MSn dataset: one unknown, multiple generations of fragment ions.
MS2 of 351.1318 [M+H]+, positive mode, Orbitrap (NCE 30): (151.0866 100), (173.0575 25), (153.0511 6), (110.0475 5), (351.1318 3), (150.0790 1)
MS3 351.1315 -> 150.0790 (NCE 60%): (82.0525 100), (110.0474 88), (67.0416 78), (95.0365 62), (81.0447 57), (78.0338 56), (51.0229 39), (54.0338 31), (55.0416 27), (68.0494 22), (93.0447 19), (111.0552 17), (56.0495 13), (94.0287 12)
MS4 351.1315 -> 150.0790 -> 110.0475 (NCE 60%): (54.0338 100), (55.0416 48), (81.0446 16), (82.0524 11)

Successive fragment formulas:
C18H18F3N2O2+ -(C10H8F3O)-> C8H10N2O+ -(C3H4)-> C5H6N2O+
{"formula": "C18H17F3N2O2", "smiles": "CC1CN(C(=O)C(C)c2ccccc2C(F)(F)F)c2cccnc2O1"}
